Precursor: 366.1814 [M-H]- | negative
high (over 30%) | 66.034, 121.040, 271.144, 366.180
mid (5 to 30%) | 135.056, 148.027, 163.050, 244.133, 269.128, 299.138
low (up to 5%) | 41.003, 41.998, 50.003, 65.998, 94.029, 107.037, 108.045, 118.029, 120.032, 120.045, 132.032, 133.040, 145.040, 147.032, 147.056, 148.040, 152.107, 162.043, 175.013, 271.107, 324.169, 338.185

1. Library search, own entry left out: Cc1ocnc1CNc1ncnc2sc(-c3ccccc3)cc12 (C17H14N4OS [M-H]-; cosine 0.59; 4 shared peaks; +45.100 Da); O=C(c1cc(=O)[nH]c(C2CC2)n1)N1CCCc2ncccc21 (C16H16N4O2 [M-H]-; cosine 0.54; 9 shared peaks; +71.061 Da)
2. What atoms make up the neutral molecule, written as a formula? C21H25N3O3
3. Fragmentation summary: 299.138 C17H19N2O3-; 271.144 C16H19N2O2-; 269.128 C16H17N2O2-; 244.133 C15H18NO2-; 163.050 C8H7N2O2-; 135.056 C7H7N2O-; 121.040 C6H5N2O-; 66.034 C4H4N-
4. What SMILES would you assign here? C1CCCCC1(CC(=O)Nc1ccc2c(c1)OCC(=O)N2)Cn1cccc1
5. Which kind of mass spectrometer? Orbitrap ID-X, MSn scans merged into one pseudo-MS2
6. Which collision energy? merged NCE 20/40/45/60
